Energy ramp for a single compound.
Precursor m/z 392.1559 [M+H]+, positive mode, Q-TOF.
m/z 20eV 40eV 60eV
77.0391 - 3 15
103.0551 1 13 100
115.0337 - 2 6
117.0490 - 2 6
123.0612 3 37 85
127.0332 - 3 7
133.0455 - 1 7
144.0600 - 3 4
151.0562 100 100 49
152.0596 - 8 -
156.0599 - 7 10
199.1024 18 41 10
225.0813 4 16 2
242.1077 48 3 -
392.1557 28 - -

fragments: 151.0562 C9H8FO+, 123.0612 C8H8F+, 77.0391 C6H5+
formula: C18H22FN5O2S
smiles: CCc1nsc(N2CCN(C(=O)NC3CCOc4ccc(F)cc43)CC2)n1
